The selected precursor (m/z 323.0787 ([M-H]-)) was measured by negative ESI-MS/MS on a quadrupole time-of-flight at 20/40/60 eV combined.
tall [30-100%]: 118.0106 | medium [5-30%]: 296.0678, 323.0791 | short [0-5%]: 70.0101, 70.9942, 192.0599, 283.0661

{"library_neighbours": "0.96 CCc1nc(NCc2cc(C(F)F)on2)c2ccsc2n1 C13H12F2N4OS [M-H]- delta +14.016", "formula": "C14H14F2N4OS", "groups": "thiophene, pyrimidine", "smiles": "CCc1cc2c(NCc3cc(C(F)F)on3)nc(C)nc2s1", "name": "N-{[5-(difluoromethyl)-1,2-oxazol-3-yl]methyl}-6-ethyl-2-methylthieno[2,3-d]pyrimidin-4-amine"}
